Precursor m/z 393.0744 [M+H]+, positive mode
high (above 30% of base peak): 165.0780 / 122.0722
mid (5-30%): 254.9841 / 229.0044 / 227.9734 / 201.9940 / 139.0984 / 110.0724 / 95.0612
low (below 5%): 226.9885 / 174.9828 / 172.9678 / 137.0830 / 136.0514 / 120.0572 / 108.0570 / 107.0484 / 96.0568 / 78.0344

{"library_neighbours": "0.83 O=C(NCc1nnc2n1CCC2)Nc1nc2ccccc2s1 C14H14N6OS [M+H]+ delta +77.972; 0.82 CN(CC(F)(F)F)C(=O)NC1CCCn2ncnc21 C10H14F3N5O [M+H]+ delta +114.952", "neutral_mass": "392.0668", "candidate_formulas": "C15H14Cl2N8O (+0.9 ppm), C10H18F5O8P (+3.0 ppm), C15H16ClF3N4OS (-3.6 ppm), C9H14F6N2O8 (+4.3 ppm), C21H11ClF2N4 (+7.9 ppm); 213 CHNOPSFCl formulas within 10 ppm", "formula": "C15H14Cl2N8O", "fragments": "254.9841 C9H5Cl2N4O+; 229.0044 C8H7Cl2N4+; 165.0780 C7H9N4O+", "groups": "urea, pyridine, pyrrolidine, pyrazole, aryl chloride", "smiles": "O=C(Nc1cnn(-c2ncc(Cl)cc2Cl)c1)N1CCC(c2nnc[nH]2)C1", "name": "N-[1-(3,5-dichloropyridin-2-yl)-1H-pyrazol-4-yl]-3-(4H-1,2,4-triazol-3-yl)pyrrolidine-1-carboxamide", "instrument": "Bruker timsTOF Pro 2", "collision_energy": "40 eV", "ccs": "196.1"}
